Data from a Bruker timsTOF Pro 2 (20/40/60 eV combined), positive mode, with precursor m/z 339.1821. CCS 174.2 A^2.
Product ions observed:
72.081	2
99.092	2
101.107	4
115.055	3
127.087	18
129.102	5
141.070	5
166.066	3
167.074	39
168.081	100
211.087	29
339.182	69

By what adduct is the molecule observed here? [M+H]+. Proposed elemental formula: C19H22N4O2. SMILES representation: CCN1CCN(C(=O)NCc2cccc(-c3cccnc3)c2)CC1=O.
